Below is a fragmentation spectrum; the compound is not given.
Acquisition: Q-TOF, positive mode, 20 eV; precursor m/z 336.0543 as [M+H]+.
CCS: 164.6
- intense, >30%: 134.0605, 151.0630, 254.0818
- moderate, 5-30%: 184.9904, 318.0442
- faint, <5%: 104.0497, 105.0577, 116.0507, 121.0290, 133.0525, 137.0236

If [M+H]+ is correct, the neutral compound is 336.0543 - 1.0073 = 335.0470 Da.
Entry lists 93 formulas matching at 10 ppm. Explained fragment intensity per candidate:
C15H11ClFN3O3 -0.8 ppm, 100%
C15H13NO6S +2.0 ppm, 100%
C16H9N5O2S -2.0 ppm, 100%
C18H10ClN3O2 +2.6 ppm, 100%
In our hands C15H13NO6S and C16H9N5O2S covered the product ions equally; we went with C15H13NO6S (+2.0 ppm, RDBE 10).
Explained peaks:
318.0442 C15H12NO5S+, loss of water (H2O)
184.9904 C7H5O4S+, loss of C8H9NO2
151.0630 C8H9NO2+, loss of C7H5O4S
134.0605 C8H8NO+, loss of C7H6O5S
133.0525 C8H7NO+, loss of C7H7O5S
Candidate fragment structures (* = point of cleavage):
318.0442 *C(=O)c1ccccc1N(C)S(=O)(=O)c1ccc2c(c1)OCO2
184.9904 *S(=O)(=O)c1ccc2c(c1)OCO2
151.0630 *N(C)c1ccccc1C(=O)O
134.0605 *C(=O)c1ccccc1N(*)C
Candidate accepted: CN(c1ccccc1C(=O)O)S(=O)(=O)c1ccc2c(c1)OCO2, C15H13NO6S.
